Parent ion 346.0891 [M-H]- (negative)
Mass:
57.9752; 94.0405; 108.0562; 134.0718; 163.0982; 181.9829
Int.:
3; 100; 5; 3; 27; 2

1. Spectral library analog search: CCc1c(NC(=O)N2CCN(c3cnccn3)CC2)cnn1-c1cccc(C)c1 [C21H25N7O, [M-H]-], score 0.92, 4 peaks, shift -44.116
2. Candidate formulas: C13H15F6NO3 (+2.2 ppm), C16H18ClN5S (-2.2 ppm), C8H17Cl2F2N9 (+3.4 ppm), C21H17NO2S (-4.7 ppm), C12H20ClF2NO6 (+4.8 ppm); 44 CHNOPSFCl formulas within 5 ppm
3. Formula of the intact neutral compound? C16H18ClN5S
4. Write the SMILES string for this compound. Cc1cc(Cl)ccc1NC(=S)N1CCN(c2ncccn2)CC1
5. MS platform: Orbitrap ID-X
6. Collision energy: NCE 60%
